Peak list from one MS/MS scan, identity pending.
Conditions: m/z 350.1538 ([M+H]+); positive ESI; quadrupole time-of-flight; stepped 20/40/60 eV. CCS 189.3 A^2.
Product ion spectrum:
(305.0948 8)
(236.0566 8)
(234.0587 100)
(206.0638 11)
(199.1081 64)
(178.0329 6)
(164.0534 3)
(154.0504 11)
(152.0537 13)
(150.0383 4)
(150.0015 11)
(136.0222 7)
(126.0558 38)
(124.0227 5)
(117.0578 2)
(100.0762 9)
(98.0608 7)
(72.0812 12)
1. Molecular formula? C17H23N3O3S
2. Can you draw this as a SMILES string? CCNC(=O)C(C)NC(=O)CCC(=O)N1CCSc2ccccc21
